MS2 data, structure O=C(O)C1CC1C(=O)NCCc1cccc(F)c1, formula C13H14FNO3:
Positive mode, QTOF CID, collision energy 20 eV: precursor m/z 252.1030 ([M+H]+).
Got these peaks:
strong (>30%): 123.061 234.093
medium (5-30%): 103.055 112.040 113.024 140.087 206.098
weak (<5%): 252.103
